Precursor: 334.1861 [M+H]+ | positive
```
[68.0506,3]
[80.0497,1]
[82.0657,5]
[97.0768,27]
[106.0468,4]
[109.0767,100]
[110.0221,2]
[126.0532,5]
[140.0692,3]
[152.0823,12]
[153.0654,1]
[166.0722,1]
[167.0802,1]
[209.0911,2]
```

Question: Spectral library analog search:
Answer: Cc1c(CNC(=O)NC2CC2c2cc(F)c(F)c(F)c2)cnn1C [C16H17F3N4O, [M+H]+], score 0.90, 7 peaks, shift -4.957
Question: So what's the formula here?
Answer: C14H22F3N5O
Question: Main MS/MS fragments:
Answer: 152.0823 C7H10N3O+, 126.0532 C4H7F3N+, 106.0468 C4H6F2N+, 97.0768 C5H9N2+, 82.0657 C5H8N+, 68.0506 C4H6N+
Question: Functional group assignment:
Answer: tertiary amine, urea, piperazine, pyrazole, trifluoromethyl
Question: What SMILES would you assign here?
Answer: Cc1n[nH]c(C)c1CNC(=O)N1CCN(CC(F)(F)F)C(C)C1
Question: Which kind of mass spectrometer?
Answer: Bruker timsTOF Pro 2
Question: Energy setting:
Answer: 60 eV
Question: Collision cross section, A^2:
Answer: 179.8
